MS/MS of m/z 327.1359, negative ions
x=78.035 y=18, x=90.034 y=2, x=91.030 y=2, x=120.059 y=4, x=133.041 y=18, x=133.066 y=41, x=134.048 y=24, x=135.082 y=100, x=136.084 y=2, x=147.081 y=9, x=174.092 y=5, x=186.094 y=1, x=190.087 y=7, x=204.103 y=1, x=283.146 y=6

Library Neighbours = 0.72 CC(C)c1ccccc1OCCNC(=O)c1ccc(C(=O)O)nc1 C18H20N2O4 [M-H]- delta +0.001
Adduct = [M-H]-
Formula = C18H20N2O4
Rdbe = 10
Groups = carboxylic acid; amide; methoxy; benzene ring; pyridine
Smiles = COc1cccc(C(C)(C)CNC(=O)c2cccc(C(=O)O)n2)c1
Instrument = Bruker timsTOF Pro 2
Collision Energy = 40 eV
Ccs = 180.5
